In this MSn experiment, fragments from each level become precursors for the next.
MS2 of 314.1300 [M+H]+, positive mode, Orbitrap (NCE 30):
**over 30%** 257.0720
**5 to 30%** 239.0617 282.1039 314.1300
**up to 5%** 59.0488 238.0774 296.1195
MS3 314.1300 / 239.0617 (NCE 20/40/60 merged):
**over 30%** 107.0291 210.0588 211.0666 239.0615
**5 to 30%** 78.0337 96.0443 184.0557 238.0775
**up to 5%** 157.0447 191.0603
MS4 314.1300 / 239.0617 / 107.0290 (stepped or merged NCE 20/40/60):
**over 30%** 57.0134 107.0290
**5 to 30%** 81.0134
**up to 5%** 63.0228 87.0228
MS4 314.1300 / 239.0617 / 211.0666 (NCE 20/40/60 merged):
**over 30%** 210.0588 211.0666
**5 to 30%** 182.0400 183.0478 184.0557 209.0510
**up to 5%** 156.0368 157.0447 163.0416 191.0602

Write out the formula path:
C17H17FN3O2+, minus C3H9NO gives C14H8FN2O+, minus CO gives C13H8FN2+
{"formula": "C17H16FN3O2", "smiles": "COCCNC(=O)c1nc2ccccn2c1-c1ccc(F)cc1"}
